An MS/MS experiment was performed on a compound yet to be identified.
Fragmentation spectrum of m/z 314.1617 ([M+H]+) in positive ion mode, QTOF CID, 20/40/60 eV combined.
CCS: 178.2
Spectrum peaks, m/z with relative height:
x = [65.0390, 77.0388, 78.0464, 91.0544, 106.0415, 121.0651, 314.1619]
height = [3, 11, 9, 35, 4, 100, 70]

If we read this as [M+H]+, the neutral should be 314.1617 - 1.0073 = 313.1544 Da.
Of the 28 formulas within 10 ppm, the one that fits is C16H19N5O2 (+1.8 ppm, RDBE 10).
Major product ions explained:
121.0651 C8H9O+, loss of C8H11N5O
91.0544 C7H7+, loss of C9H13N5O2; benzyl/tropylium
78.0464 C6H6+, loss of C10H14N5O2
77.0388 C6H5+, loss of C10H15N5O2; phenyl
Fragmentation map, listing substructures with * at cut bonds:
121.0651 *Cc1cccc(OC)c1
91.0544 *Cc1cccc(*)c1
78.0464 *c1cccc(*)c1
77.0388 *c1cccc(*)c1
The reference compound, COc1cccc(CNC(=O)Nc2nn(C(C)C)cc2C#N)c1, has the formula C16H19N5O2.
